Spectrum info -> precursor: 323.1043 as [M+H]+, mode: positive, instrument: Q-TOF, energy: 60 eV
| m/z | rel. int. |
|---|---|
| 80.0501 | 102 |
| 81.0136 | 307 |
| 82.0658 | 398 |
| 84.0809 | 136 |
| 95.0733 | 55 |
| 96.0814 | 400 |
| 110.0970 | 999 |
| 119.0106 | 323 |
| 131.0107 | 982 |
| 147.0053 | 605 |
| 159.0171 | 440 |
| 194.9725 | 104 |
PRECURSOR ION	C13H18F3N2O2S+
FRAGMENTS	131.0107 C6H2F3+, 110.0970 C7H12N+, 96.0814 C6H10N+
DIAGNOSTIC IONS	84.0809 = tetrahydropyridinium (piperidine type)
FORMULA	C13H17F3N2O2S
GROUPS	primary amine; sulfonamide; benzene ring; piperidine; aryl fluoride
SMILES	CC(N)C1CCCCN1S(=O)(=O)c1ccc(F)c(F)c1F
